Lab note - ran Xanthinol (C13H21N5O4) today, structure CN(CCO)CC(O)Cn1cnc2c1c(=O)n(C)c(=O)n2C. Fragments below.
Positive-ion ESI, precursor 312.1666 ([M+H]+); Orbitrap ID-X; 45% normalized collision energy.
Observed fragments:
114.0915 999 C6H12NO+
132.1022 565 C6H14NO2+
84.0445 521 C4H6NO+
198.0878 498
152.0821 377
162.0666 332
237.0989 309 C10H13N4O3+
88.0758 284 C4H10NO+
219.0884 282 C10H11N4O2+
86.0965 228 C5H12N+
181.0725 165 C7H9N4O2+
58.0652 153 C3H8N+
134.0715 150
70.0652 120 C4H8N+
125.0712 80
192.0772 79 C9H10N3O2+
